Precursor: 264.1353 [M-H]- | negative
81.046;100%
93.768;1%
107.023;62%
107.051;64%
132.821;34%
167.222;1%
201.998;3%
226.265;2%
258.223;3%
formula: C13H19N3O3
smiles: C1C(CC)OCCC1C(=O)Nc1c[nH]c(C(N)=O)c1
name: 4-(2-ethyloxane-4-amido)-1H-pyrrole-2-carboxamide
instrument: Bruker timsTOF Pro 2
collision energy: 60 eV
ccs: 189.7
